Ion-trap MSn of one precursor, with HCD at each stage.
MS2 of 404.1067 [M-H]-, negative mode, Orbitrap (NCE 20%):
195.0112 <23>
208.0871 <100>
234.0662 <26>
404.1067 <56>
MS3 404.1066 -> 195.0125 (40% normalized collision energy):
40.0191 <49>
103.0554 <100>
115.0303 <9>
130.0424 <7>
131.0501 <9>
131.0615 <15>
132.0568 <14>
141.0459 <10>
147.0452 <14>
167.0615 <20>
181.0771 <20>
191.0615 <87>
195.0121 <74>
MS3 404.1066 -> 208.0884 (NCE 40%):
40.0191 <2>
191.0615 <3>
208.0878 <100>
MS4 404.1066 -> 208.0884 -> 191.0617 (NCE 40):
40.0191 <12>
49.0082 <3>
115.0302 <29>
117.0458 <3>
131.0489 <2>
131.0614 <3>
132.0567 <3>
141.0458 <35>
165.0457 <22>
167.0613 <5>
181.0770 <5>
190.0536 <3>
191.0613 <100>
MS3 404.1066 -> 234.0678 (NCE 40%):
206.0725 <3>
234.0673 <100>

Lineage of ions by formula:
C22H18N3O3S- -(C13H11N3)-> C9H7O3S-
C22H18N3O3S- -(C9H8O3S)-> C13H10N3- -(H3N)-> C13H7N2-
C22H18N3O3S- -(C8H10O2S)-> C14H8N3O-
Q: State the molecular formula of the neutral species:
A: C22H19N3O3S
Q: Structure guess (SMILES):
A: CCS(=O)(=O)c1ccccc1C(=O)Nc1ccccc1-c1nc2ccccc2[nH]1
